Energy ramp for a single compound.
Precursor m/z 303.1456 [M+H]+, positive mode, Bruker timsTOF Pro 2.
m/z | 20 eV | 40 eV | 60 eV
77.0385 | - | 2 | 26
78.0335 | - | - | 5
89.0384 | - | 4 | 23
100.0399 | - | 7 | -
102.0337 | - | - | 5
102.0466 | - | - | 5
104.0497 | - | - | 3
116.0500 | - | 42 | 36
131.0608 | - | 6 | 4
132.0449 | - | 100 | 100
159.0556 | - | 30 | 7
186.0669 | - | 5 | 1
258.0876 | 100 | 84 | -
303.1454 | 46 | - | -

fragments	258.0876 C13H12N3O3+; 159.0556 C9H7N2O+; 116.0500 C8H6N+; 89.0384 C7H5+; 77.0385 C6H5+
formula	C15H18N4O3
smiles	CC1OC(=O)NC1c1nc(-c2ccc(CN(C)C)cc2)no1
